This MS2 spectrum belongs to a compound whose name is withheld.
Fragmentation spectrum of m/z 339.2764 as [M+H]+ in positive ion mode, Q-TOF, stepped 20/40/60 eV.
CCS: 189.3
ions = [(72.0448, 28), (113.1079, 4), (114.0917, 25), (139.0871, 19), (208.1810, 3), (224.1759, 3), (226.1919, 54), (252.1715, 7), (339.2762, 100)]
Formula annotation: C18H34N4O2
Structure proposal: CCN(C(=O)N1CCN(C(C)C(=O)N2CCCCC2)CC1)C(C)C
